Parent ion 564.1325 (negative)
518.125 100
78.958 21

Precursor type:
[M+HCOO]-
Which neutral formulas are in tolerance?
C23H32Cl2NO6P (-0.3 ppm), C18H27Cl2N9O3S (+1.6 ppm), C18H32Cl2F4NO5P (+2.3 ppm); 243 CHNOPSFCl formulas within 5 ppm
What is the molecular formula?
C23H32Cl2NO6P
Q: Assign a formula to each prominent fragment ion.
518.125 C23H31Cl2NO6P-, 78.958 O3P-
Can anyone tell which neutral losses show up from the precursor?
CH2O2 (formic acid from the adduct) to 518.125
Substructure-indicative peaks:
78.958 = metaphosphate
Assigned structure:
C(=O)(Oc1ccc2c(c1)CCC1C2CCC2(C)C(OP(=O)(O)O)CCC12)N(CCCl)CCCl
Which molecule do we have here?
Estramustine phosphate
MS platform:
Orbitrap ID-X
Which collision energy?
20% (normalized)
